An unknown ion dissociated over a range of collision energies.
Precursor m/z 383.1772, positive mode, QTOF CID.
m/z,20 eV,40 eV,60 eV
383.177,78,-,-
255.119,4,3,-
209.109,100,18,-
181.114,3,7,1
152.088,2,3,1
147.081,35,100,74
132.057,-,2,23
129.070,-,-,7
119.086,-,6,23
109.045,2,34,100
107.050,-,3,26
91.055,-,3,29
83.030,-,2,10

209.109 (C11H14FN2O+) dominates at low energy and 109.045 (C7H6F+) at high energy.
Q: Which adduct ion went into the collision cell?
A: [M+H]+
Q: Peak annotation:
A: 209.109 C11H14FN2O+, 132.057 C9H8O+, 109.045 C7H6F+
Q: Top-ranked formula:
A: C22H23FN2O3
Q: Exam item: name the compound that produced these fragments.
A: 1-[(3-fluorophenyl)methyl]-4-(5-hydroxy-1,2,3,4-tetrahydronaphthalene-1-carbonyl)piperazin-2-one
Q: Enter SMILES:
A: O=C1CN(C(=O)C2CCCc3c(O)cccc32)CCN1Cc1cccc(F)c1
